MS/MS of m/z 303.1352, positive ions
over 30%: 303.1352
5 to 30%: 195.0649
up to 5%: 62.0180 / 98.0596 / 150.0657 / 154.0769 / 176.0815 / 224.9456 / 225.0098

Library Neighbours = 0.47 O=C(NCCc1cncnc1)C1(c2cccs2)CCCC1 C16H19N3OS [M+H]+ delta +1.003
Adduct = [M+H]+
Neutral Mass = 302.1291
Formula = C14H15FN6O
Smiles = Cc1ncnc(N2CCN(C(=O)c3cnccn3)CC2)c1F
Instrument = Orbitrap ID-X
Collision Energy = 20% (normalized)
